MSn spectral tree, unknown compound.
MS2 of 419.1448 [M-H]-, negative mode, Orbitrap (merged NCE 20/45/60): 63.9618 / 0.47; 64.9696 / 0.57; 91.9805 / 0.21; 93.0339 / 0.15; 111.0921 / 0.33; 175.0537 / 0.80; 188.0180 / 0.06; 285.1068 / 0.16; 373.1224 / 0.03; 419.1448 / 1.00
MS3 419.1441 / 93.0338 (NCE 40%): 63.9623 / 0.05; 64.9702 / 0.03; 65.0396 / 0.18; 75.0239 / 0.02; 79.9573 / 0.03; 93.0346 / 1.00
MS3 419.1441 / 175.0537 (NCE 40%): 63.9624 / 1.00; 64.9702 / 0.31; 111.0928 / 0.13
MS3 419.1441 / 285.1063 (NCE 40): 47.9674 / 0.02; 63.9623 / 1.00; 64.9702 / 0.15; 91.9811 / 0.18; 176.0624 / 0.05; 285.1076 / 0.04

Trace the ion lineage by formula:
C21H24FN2O4S-, minus C15H19FN2O3S gives C6H5O-
C21H24FN2O4S-, minus C15H13FO2 gives C6H11N2O2S-
What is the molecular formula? C21H25FN2O4S
Translate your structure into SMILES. C1CC(CNS(=O)(=O)Cc2cccc(F)c2)CCN1C(=O)COc1ccccc1
